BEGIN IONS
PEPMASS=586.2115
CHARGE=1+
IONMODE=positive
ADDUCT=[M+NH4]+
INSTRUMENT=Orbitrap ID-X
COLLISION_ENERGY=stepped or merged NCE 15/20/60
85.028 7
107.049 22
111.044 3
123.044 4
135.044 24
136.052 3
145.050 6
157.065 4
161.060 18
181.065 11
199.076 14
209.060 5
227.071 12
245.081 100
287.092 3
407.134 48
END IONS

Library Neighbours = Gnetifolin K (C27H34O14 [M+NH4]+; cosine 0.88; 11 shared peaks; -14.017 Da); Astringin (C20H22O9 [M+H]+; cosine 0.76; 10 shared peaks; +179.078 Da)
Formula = C26H32O14
Precursor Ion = C26H36NO14+
Rdbe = 11
Smiles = OCC1OC(Oc2cc(O)cc(C=Cc3ccc(OC4OC(CO)C(O)C(O)C4O)cc3O)c2)C(O)C(O)C1O
Name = Mulberroside A
